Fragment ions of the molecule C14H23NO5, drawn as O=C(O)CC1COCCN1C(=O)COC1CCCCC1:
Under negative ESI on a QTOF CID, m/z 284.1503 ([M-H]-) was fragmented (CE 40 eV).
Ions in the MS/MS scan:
abundant (above 30% of base peak): 144.0663 [C6H10NO3-] | less abundant (5-30%): 83.0132 [C4H3O2-], 157.0870 [C8H13O3-] | low abundance (below 5%): 100.0404 [C4H6NO2-]
